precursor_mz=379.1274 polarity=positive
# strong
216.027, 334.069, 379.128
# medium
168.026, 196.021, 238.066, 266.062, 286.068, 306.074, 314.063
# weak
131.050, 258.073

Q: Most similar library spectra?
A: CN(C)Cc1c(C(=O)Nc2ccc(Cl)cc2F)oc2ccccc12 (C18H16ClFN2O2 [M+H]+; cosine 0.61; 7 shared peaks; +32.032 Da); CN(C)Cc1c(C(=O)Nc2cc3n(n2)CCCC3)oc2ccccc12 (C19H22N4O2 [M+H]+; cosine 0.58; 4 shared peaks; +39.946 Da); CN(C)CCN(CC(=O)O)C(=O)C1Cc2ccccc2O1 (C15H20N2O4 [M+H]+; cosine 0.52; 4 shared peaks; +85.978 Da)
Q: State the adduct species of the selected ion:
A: [M+H]+
Q: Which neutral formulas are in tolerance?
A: C10H20F2N4O9 (+0.8 ppm), C19H17F3N2O3 (+2.6 ppm), C16H26O6S2 (+8.0 ppm); 137 CHNOPSFCl formulas within 10 ppm
Q: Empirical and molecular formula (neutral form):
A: C19H17F3N2O3
Q: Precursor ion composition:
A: C19H18F3N2O3+
Q: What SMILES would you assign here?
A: c1(C(=O)Nc2ccc(O)c(C(F)(F)F)c2)oc2ccccc2c1CN(C)C
Q: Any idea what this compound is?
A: 3-[(dimethylamino)methyl]-N-[4-hydroxy-3-(trifluoromethyl)phenyl]-1-benzofuran-2-carboxamide
Q: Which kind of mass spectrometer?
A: Bruker timsTOF Pro 2
Q: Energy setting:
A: stepped 20/40/60 eV
Q: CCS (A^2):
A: 190.5
